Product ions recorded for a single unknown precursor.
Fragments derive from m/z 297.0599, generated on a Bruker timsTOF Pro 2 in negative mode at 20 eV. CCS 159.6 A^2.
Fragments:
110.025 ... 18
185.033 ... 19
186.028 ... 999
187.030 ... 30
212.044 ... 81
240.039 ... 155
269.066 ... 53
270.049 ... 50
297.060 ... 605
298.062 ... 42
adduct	[M-H]-
neutral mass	298.0678
precursor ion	C12H8F3N4O2-
formula	C12H9F3N4O2
groups	imide, nitrile, pyridine, trifluoromethyl
smiles	CN1C(=O)CC(Nc2nc(C(F)(F)F)ccc2C#N)C1=O
